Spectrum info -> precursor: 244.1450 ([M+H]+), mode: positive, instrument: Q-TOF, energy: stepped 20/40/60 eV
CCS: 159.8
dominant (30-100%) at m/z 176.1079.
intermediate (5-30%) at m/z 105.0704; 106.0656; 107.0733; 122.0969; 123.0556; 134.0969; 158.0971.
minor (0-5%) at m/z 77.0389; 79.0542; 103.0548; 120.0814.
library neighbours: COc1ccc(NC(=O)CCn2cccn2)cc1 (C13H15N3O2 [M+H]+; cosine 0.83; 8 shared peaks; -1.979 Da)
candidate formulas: C6H19ClFN7 (+1.1 ppm), C14H17N3O (+2.3 ppm), C11H18FN3O2 (-2.4 ppm); 8 CHNOPSFCl formulas within 10 ppm
formula: C14H17N3O
diagnostic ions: 77.0389 = phenyl
groups: amide; benzene ring; pyrazole
smiles: Cc1ccc(NC(=O)CCn2cccn2)cc1C
